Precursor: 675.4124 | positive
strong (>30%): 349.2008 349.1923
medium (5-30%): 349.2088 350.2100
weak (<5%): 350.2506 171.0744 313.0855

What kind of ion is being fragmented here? [2M+Na]+. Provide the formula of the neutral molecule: C19H26N4O. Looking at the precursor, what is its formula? C38H52N8NaO2+. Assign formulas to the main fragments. 349.2008 C19H26N4NaO+. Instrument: Bruker timsTOF Pro 2. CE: stepped 20/40/60 eV. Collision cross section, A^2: 259.1.
